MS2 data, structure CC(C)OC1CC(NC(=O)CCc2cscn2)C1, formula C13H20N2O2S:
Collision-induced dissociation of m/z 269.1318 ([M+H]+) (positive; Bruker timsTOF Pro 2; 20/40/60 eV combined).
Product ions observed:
| m/z | rel. int. |
|---|---|
| 70.9949 | 24 |
| 85.0106 | 140 |
| 98.0063 | 129 |
| 112.0220 | 596 |
| 140.0169 | 999 |
| 142.0135 | 58 |
| 227.0852 | 26 |
| 269.1316 | 115 |
